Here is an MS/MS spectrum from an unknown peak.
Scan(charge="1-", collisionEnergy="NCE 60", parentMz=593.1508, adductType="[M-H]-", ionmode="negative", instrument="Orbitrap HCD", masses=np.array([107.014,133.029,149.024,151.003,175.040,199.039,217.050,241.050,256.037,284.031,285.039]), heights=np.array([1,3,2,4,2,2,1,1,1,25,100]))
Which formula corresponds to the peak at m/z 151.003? C7H3O4-
Precursor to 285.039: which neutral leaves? C12H20O9
Any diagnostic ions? 151.003 = flavonoid A-ring RDA ion (1,3A-)
Based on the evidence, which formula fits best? C27H30O15
What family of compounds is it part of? Flavonoids / Flavonoid glycosides
How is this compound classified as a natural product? Shikimates and Phenylpropanoids; Flavonoids
Structural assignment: CC1OC(OCC2OC(Oc3cc(O)c4c(=O)cc(-c5ccc(O)c(O)c5)oc4c3)C(O)C(O)C2O)C(O)C(O)C1O
Known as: Luteolin 7-rutinoside
